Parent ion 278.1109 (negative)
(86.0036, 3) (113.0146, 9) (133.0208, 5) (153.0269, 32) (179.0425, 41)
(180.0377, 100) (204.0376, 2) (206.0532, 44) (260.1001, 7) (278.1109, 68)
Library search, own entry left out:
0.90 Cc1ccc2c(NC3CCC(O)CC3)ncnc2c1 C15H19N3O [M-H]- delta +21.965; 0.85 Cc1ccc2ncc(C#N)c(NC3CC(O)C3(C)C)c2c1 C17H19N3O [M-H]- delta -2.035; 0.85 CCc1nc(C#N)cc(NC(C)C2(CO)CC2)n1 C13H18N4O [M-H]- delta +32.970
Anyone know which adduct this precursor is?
[M-H]-
Anyone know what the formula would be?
C14H15F2N3O
Interpreted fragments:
206.0532 C10H6F2N3-; 180.0377 C8H4F2N3-; 179.0425 C9H5F2N2-
RDB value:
8
Canonical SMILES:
OC1CCC(Nc2cnc3cc(F)c(F)cc3n2)CC1
MS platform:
Orbitrap ID-X, MSn scans merged into one pseudo-MS2
Collision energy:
merged NCE 20/40/45/60
